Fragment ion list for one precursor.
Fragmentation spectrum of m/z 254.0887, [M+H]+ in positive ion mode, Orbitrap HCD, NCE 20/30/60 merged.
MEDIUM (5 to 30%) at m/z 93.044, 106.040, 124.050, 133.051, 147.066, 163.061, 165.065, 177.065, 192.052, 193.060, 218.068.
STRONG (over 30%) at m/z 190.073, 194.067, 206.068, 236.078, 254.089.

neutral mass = 253.0811
precursor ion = C9H12N5O4+
fragments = 236.078 C9H10N5O3+; 206.068 C8H8N5O2+; 194.067 C7H8N5O2+; 190.073 C8H8N5O+; 163.061 C7H7N4O+
neutral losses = H2O (water) to 236.078
formula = C9H11N5O4
rdbe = 7
class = Pteridines and derivatives / Pterins and derivatives
groups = alcohol, aniline nitrogen, pyrimidine
smiles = Nc1nc(=O)c2nc(C(O)C(O)CO)cnc2[nH]1
name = neopterin
